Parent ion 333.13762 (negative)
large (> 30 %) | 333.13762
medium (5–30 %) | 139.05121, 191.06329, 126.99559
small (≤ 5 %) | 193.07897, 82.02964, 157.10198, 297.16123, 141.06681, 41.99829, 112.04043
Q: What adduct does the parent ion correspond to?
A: [M-H]-
Q: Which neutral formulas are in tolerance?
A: C18H23ClN2O2 (+0.3 ppm), C8H21ClF2N8O2 (+1.5 ppm), C11H23ClN8S (-1.8 ppm), C16H22N4O2S (-4.3 ppm); 26 CHNOPSFCl formulas within 5 ppm
Q: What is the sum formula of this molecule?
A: C18H23ClN2O2
Q: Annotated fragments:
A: 193.07897 C12H14Cl-; 191.06329 C12H12Cl-; 157.10198 C12H13-; 139.05121 C6H7N2O2-; 82.02964 C4H4NO-
Q: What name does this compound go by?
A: N-{[1-(4-chlorophenyl)cyclohexyl]methyl}-5-oxopyrrolidine-2-carboxamide
Q: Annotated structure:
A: O=C1CCC(C(=O)NCC2(c3ccc(Cl)cc3)CCCCC2)N1
Q: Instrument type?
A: Orbitrap ID-X, MSn scans merged into one pseudo-MS2
Q: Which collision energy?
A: merged NCE 20/40/45/60
